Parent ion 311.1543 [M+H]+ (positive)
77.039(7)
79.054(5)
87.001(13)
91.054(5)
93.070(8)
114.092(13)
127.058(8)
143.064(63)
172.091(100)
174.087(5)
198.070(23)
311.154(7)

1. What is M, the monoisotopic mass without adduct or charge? 310.1463
2. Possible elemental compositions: C14H22N4O2S (+2.2 ppm), C11H20F6N2O (-3.1 ppm), C11H21ClF2N6 (-4.5 ppm), C21H23Cl (-5.8 ppm), C17H24FO2P (-8.9 ppm); 29 CHNOPSFCl formulas within 10 ppm
3. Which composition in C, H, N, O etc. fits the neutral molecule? C14H22N4O2S
4. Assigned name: 3-[(5-tert-butyl-1,3,4-thiadiazol-2-yl)methyl]-1-{7-oxabicyclo[2.2.1]heptan-2-yl}urea
5. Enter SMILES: CC(C)(C)c1nnc(CNC(=O)NC2CC3CCC2O3)s1
6. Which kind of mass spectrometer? Bruker timsTOF Pro 2
7. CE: 20/40/60 eV combined
8. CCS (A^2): 176.6
